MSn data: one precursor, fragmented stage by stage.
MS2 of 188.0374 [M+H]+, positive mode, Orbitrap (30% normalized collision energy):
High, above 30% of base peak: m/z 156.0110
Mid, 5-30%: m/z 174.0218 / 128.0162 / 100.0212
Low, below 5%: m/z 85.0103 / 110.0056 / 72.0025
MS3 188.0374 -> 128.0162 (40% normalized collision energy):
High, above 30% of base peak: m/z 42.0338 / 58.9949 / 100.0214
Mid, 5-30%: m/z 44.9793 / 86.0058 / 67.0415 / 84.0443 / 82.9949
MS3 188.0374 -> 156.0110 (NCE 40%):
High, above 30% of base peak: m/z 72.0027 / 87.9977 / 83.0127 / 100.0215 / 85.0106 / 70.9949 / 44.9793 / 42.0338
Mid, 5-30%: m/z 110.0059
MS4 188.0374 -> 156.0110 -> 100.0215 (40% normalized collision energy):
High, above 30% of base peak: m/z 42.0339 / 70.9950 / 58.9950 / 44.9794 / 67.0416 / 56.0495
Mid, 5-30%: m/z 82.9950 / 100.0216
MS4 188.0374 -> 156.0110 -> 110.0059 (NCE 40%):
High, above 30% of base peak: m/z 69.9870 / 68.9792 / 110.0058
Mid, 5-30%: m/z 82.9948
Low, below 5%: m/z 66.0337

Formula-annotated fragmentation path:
C7H10NO3S+ -(C2H4O2)-> C5H6NOS+
C7H10NO3S+ -(CH4O)-> C6H6NO2S+ -(C2O2)-> C4H6NS+
C7H10NO3S+ -(CH4O)-> C6H6NO2S+ -(CH2O2)-> C5H4NS+
formula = C7H9NO3S
smiles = COCc1nc(C)c(C(=O)O)s1
